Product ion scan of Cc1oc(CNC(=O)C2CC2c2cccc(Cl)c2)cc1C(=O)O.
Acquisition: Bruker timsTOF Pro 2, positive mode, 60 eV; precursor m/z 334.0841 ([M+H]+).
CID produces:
>30%: [121.029 [C7H5O2+] 144.058]
5-30%: [65.038 [C5H5+] 79.018 [C5H3O+] 93.034 [C6H5O+] 115.054 [C9H7+] 116.062 [C9H8+] 139.040 [C7H7O3+]]
<5%: [109.029 [C6H5O2+] 125.016 [C7H6Cl+] 140.037 [C8H9Cl+] 189.020]
